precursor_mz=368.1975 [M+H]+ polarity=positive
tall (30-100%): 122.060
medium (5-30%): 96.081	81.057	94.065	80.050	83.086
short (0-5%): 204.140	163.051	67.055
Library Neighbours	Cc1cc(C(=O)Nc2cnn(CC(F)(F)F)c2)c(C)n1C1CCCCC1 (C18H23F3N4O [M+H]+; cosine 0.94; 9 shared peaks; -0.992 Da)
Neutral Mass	367.1896
Candidate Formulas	C21H25N3O3 (+1.7 ppm), C18H32ClF2NS (-2.7 ppm), C9H22F5N9O (+9.5 ppm); 48 CHNOPSFCl formulas within 10 ppm
Formula	C21H25N3O3
Fragments	122.060 C7H8NO+, 96.081 C6H10N+, 94.065 C6H8N+, 81.057 C5H7N+, 80.050 C5H6N+
Groups	amide, lactam, benzene ring
Smiles	Cc1cc(C(=O)Nc2ccc3c(c2)NC(=O)CO3)c(C)n1C1CCCCC1
Instrument	Bruker timsTOF Pro 2
Collision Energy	60 eV
Ccs	199.3
